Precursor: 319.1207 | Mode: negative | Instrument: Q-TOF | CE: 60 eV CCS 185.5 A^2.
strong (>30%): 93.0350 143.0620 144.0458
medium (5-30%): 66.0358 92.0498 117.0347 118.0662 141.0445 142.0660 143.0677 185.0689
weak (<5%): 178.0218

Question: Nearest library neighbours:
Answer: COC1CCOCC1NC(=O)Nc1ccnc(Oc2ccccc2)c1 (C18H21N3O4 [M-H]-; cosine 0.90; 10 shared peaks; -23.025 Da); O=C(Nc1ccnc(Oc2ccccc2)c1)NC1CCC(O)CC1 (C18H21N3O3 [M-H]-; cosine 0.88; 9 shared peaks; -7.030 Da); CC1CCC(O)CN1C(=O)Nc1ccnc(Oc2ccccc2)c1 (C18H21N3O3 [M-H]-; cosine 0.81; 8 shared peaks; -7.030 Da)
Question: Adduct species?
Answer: [M-H]-
Question: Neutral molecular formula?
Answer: C18H16N4O2
Question: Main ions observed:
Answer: 142.0660 C10H8N-, 93.0350 C6H5O-, 92.0498 C6H6N-
Question: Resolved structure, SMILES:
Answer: c1cnccc1CNC(=O)Nc1ccnc(Oc2ccccc2)c1
Question: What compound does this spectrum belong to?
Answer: 1-(2-phenoxypyridin-4-yl)-3-[(pyridin-4-yl)methyl]urea
